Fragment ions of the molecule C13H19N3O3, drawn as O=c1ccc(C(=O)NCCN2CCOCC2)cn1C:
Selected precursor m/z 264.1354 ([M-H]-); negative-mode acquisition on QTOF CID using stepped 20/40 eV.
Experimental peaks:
# intense (> 30 %)
264.135 108.045
# moderate (5–30 %)
80.052 120.046 107.038 129.046
CCS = 169.6
